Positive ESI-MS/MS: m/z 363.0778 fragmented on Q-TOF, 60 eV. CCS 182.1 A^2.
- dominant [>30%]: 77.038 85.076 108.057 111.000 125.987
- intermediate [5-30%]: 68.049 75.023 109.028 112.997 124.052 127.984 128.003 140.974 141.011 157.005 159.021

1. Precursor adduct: [M+H]+
2. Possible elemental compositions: C14H19ClN2O5S (+0.6 ppm), C10H12F2N8O3S (-4.4 ppm), C9H17Cl2FN6O4 (+9.1 ppm); 143 CHNOPSFCl formulas within 10 ppm
3. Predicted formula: C14H19ClN2O5S
4. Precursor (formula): C14H20ClN2O5S+
5. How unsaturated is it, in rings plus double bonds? 6
6. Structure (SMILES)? COc1cc(S(=O)(=O)N2CCN(C(C)=O)CC2)c(OC)cc1Cl
7. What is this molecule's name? 1-[4-(4-chloro-2,5-dimethoxybenzenesulfonyl)piperazin-1-yl]ethan-1-one
